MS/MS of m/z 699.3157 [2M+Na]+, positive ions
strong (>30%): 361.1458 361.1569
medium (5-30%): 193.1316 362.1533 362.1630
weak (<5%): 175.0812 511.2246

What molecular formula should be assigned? C20H22N2O3
Compound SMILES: Cc1cc2occ(CC(=O)NCc3[nH]cc(C)c(=O)c3C)c2cc1C
Identify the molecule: 2-(5,6-dimethyl-1-benzofuran-3-yl)-N-[(3,5-dimethyl-4-oxo-1,4-dihydropyridin-2-yl)methyl]acetamide
Instrument: Bruker timsTOF Pro 2
CE: 20/40/60 eV combined
Collision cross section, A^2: 268.1
